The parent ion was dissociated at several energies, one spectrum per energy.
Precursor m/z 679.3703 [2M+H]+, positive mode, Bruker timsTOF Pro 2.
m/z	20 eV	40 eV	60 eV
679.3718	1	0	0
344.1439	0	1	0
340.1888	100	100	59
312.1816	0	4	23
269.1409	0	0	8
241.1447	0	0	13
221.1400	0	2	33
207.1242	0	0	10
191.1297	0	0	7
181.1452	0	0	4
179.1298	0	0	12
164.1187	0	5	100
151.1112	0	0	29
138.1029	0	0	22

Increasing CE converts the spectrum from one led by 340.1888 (C17H22N7O+) to one led by 164.1187 (C9H14N3+).
- Give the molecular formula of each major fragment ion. 340.1888 C17H22N7O+, 221.1400 C11H17N4O+, 207.1242 C10H15N4O+, 179.1298 C9H15N4+, 164.1187 C9H14N3+, 138.1029 C7H12N3+
- Predicted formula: C17H21N7O
- Any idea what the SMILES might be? CC(NC(=O)Cn1nnc2ccccc21)c1nnc2n1CCCCC2
